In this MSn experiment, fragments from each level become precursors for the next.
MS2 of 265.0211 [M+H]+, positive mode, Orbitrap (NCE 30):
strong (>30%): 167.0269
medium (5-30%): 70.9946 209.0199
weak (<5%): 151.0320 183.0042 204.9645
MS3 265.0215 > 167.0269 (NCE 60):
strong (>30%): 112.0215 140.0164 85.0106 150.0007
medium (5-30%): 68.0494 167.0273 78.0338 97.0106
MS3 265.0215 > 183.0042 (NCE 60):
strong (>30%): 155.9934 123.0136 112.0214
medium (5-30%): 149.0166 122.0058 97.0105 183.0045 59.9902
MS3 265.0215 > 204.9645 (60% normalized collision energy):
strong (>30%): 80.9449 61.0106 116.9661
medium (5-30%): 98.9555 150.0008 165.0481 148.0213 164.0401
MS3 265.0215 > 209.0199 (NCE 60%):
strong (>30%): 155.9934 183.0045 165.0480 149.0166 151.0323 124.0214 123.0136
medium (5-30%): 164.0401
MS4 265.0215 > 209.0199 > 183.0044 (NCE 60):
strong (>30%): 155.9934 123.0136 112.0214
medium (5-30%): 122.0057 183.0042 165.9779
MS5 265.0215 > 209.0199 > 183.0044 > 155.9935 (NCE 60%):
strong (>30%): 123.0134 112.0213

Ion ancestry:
C10H9N4OS2+ -(C3H2N2S)-> C7H7N2OS+
C10H9N4OS2+ -(CN2O)-> C9H9N2S2+ -(C2H2)-> C7H7N2S2+ -(CHN)-> C6H6NS2+
Which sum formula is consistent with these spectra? C10H8N4OS2. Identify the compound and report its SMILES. Cc1csc2c(=O)n(Cc3csnn3)cnc12.
